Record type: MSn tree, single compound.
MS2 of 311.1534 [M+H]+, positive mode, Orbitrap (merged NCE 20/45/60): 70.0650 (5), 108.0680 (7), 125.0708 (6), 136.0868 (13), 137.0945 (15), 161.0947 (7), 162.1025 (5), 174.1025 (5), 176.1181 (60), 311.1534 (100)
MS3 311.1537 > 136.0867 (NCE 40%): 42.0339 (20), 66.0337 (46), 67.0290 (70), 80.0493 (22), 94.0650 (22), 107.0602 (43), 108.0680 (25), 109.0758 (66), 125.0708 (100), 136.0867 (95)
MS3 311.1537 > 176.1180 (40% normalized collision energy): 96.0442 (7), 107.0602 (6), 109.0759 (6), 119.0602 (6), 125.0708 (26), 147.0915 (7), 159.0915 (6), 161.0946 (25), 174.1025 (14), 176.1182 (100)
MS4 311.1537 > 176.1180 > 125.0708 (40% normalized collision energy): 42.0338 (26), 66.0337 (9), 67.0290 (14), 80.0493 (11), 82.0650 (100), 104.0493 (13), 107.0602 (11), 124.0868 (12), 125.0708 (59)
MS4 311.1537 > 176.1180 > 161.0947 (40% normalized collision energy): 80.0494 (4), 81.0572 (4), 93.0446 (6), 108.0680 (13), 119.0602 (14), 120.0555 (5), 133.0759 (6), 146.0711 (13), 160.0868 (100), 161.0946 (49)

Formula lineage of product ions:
C14H23N4O2S+ -(C7H13NO2S)-> C7H10N3+
C14H23N4O2S+ -(C4H9NO2S)-> C10H14N3+ -(CH3)-> C9H11N3+
From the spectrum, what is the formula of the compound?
C14H22N4O2S
Which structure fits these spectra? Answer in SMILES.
Cc1cc(C)nc(N2CCC(N(C)S(=O)(=O)C3CC3)C2)n1
Name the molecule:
N-[1-(4,6-dimethylpyrimidin-2-yl)pyrrolidin-3-yl]-N-methylcyclopropanesulfonamide
